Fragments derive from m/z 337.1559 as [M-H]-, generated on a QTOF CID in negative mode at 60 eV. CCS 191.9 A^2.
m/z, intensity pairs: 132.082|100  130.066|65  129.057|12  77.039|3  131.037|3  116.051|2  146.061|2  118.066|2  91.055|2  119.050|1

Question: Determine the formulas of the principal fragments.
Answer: 132.082 C9H10N-, 130.066 C9H8N-
Question: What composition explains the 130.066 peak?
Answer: C9H8N-
Question: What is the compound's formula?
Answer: C20H22N2O3
Question: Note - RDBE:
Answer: 11
Question: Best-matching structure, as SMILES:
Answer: c1cc(NC(=O)C(=O)N(CCO)Cc2ccccc2)cc2c1CCC2
